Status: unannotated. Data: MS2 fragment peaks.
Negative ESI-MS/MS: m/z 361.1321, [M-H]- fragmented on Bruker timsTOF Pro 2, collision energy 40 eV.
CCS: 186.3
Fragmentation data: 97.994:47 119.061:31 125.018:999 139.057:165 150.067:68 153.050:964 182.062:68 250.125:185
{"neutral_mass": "362.1388", "precursor_ion": "C15H20F3N4OS-", "fragments": "153.050 C7H9N2S-, 125.018 C5H5N2S-, 119.061 C7H7N2-, 97.994 C3H2N2S-", "formula": "C15H21F3N4OS", "rdbe": "6", "groups": "tertiary amine, urea, pyrrolidine, thiazole, trifluoromethyl", "smiles": "O=C(NCC1CCN(CC(F)(F)F)C1)Nc1nc(C2CCC2)cs1"}
